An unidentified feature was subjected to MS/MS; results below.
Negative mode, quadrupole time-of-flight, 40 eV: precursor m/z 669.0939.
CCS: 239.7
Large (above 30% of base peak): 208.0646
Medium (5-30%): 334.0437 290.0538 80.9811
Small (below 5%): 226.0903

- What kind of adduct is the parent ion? [2M-H]-
- Assigned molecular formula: C12H17NO6S2
- Which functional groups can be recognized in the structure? carboxylic acid, methoxy, sulfonamide, morpholine, thiophene
- Propose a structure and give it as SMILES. COCCC1COCCN1S(=O)(=O)c1cc(C(=O)O)cs1
- Any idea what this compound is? 5-{[3-(2-methoxyethyl)morpholin-4-yl]sulfonyl}thiophene-3-carboxylic acid
